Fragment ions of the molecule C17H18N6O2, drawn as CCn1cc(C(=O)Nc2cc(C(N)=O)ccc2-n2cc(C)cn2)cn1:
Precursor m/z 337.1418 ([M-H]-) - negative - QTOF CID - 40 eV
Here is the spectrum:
BIG PEAKS | 81.046 [C4H5N2-] 145.077 188.083 [C10H10N3O-]
MID-SIZE PEAKS | 95.061 [C5H7N2-] 130.053 170.072 [C10H8N3-] 173.060 186.068 [C10H8N3O-] 215.094 [C11H11N4O-]
SMALL PEAKS | 143.060 198.067 [C11H8N3O-] 241.074 [C12H9N4O2-]
CCS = 185.8
